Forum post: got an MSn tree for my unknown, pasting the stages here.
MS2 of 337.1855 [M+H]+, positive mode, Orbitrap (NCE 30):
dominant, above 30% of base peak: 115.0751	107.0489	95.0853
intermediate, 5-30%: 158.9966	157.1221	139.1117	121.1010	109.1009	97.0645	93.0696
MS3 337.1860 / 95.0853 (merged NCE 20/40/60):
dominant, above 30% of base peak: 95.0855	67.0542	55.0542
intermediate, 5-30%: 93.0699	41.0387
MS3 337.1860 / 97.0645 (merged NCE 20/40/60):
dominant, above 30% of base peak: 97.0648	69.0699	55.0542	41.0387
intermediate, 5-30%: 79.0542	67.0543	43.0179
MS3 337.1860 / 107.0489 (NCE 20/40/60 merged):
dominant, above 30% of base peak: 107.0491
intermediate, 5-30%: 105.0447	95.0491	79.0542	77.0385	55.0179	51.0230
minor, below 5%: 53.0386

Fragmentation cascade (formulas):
C15H29O8+, minus C8H18O8 gives C7H11+
C15H29O8+, minus C9H20O7 gives C6H9O+
C15H29O8+, minus C8H22O7 gives C7H7O+
formula	C15H28O8
class	Fatty Acyls / Fatty acyl glycosides
smiles	C(O)C1OC(OCCC(CCO)C(C=C)CO)C(O)C(O)C1O
